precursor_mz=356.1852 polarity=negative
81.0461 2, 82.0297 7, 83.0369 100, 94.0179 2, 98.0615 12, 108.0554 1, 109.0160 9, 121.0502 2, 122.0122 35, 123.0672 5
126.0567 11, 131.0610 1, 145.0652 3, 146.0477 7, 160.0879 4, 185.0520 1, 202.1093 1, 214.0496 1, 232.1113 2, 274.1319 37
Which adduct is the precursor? [M-H]-. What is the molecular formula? C17H23N7O2. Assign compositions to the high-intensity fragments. 126.0567 C6H8NO2-; 98.0615 C5H8NO-; 83.0369 C2H3N4-. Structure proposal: CCN1C(=O)CC(C(=O)Nc2nncn2C2CC2)C1c1cnn(C)c1C. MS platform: Bruker timsTOF Pro 2. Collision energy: 60 eV. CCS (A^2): 188.5.
